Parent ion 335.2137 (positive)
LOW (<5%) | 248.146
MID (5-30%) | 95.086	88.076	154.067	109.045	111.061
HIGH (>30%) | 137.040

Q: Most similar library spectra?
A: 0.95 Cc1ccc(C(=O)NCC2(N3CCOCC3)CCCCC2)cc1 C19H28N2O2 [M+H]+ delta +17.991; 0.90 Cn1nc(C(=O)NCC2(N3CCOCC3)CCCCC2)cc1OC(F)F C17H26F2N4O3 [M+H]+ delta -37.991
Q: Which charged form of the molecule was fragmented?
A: [M+H]+
Q: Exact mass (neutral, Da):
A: 334.2057
Q: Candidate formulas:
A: C21H31ClO (+0.2 ppm), C16H28F2N2O3 (-1.1 ppm), C19H27FN2O2 (+2.3 ppm), C14H30N4O3S (+7.7 ppm); 22 CHNOPSFCl formulas within 10 ppm
Q: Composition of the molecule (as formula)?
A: C19H27FN2O2
Q: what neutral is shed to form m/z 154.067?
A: C11H19NO
Q: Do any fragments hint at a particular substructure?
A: 109.045 = fluorobenzyl
Q: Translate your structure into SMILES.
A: Cc1ccc(C(=O)NCC2(N3CCOCC3)CCCCC2)cc1F
Q: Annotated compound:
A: 3-fluoro-4-methyl-N-{[1-(morpholin-4-yl)cyclohexyl]methyl}benzamide
Q: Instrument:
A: Bruker timsTOF Pro 2
Q: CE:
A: 40 eV
Q: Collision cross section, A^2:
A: 180.8
